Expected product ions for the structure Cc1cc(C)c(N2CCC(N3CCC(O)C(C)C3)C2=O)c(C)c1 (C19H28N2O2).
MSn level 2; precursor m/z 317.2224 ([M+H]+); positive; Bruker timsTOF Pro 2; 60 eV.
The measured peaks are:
> 30 %: m/z 82.0652 [C5H8N+], 119.0860 [C9H11+], 131.0733 [C9H9N+], 146.0969 [C10H12N+], 148.1125 [C10H14N+], 202.1227 [C13H16NO+]
5–30 %: m/z 91.0546 [C7H7+], 94.0658 [C6H8N+], 96.0810 [C6H10N+], 136.1125 [C9H14N+], 158.0969 [C11H12N+], 160.0760 [C10H10NO+]
CCS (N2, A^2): 181.2
